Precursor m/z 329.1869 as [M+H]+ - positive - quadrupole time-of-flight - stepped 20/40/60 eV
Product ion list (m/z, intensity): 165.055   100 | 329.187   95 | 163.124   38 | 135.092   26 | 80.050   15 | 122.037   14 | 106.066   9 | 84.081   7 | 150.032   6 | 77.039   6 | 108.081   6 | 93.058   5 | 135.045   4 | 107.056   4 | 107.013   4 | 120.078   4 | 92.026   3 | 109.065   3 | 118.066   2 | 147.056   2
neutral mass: 328.1787
precursor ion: C19H25N2O3+
fragments: 165.055 C9H9O3+, 163.124 C10H15N2+, 135.092 C8H11N2+
diagnostic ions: 135.045 = methylenedioxybenzyl or methoxybenzoyl, 77.039 = phenyl
formula: C19H24N2O3
rdbe: 9
groups: amide; methoxy; benzene ring; pyridine
smiles: CCC(c1ccncc1)N(CC)C(=O)c1ccc(OC)cc1OC
name: N-ethyl-2,4-dimethoxy-N-[1-(pyridin-4-yl)propyl]benzamide
